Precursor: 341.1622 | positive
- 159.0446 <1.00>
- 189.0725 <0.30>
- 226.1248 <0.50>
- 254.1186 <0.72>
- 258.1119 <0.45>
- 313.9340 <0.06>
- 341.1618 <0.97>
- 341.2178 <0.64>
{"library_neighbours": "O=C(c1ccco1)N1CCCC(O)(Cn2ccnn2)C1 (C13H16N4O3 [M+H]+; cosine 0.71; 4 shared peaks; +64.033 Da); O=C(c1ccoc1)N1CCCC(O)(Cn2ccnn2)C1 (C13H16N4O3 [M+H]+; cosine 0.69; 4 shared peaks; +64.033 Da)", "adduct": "[M+H]+", "neutral_mass": "340.1535", "candidate_formulas": "C10H25ClN8OS (-3.3 ppm), C18H20N4O3 (+4.1 ppm), C15H24ClF3N2O (+5.9 ppm), C13H20F4N4O2 (+7.9 ppm); 48 CHNOPSFCl formulas within 10 ppm", "formula": "C18H20N4O3", "precursor_ion": "C18H21N4O3+", "fragments": "258.1119 C15H16NO3+, 254.1186 C16H16NO2+, 226.1248 C15H16NO+, 159.0446 C10H7O2+", "smiles": "Cc1ccc2oc(C(=O)N3CCC(O)(Cn4ccnn4)CC3)cc2c1", "name": "1-(5-methyl-1-benzofuran-2-carbonyl)-4-[(1H-1,2,3-triazol-1-yl)methyl]piperidin-4-ol", "instrument": "Bruker timsTOF Pro 2", "collision_energy": "20 eV"}
